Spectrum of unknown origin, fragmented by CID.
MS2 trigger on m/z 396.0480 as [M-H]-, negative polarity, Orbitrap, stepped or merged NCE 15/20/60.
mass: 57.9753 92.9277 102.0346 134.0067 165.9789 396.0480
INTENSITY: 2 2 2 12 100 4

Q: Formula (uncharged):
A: C19H15N3O3S2
Q: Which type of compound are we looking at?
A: Phenylpropanoids and polyketides > Cinnamic acids and derivatives > Hydroxycinnamic acids and derivatives
Q: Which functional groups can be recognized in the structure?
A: amide; phenol; methoxy; nitrile; thioether; benzene ring; thiazole
Q: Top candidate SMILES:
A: COc1cc(C=C(C#N)C(N)=O)cc(CSc2nc3ccccc3s2)c1O
Q: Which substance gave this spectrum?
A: Tyrphostin AG 825
